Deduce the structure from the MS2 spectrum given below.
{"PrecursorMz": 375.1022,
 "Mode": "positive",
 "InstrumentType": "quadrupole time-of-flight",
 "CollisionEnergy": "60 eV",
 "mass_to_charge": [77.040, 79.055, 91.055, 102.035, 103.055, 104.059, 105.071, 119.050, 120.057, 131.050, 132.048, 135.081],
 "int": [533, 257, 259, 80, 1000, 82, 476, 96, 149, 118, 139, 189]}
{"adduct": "[M+H]+", "formula": "C18H18N2O5S", "smiles": "COc1cccc2c1OCC(NS(=O)(=O)Cc1noc3ccccc13)C2"}
